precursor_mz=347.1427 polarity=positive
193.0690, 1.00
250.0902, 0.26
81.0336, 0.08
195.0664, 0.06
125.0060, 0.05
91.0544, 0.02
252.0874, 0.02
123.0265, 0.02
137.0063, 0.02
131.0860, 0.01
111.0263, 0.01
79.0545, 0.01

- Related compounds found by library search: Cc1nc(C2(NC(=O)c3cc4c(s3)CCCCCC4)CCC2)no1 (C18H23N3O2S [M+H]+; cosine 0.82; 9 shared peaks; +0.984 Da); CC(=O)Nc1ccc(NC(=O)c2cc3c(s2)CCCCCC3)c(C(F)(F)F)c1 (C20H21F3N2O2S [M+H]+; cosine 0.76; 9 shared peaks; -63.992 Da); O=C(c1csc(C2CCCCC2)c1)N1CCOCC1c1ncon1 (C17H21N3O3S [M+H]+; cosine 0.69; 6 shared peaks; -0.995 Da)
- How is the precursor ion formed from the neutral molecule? [M+H]+
- Write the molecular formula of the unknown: C18H22N2O3S
- Annotate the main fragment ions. 250.0902 C13H16NO2S+, 193.0690 C11H13OS+, 125.0060 C6H5OS+, 81.0336 C5H5O+
- Lost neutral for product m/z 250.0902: C5H7NO
- Annotated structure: O=C(CNC(=O)c1cc2c(s1)CCCCCC2)NCc1ccco1
- Which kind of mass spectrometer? Bruker timsTOF Pro 2
- CE: stepped 20/40/60 eV
- Collision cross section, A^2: 191.1
